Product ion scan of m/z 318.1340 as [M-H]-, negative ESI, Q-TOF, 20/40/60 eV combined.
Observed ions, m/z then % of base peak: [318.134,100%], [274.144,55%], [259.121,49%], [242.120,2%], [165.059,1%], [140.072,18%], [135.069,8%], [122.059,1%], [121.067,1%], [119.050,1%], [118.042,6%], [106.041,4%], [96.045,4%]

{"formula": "C17H21NO5", "smiles": "COc1cc(C(=O)O)ccc1CCNC(=O)C1CC2CCC1O2"}
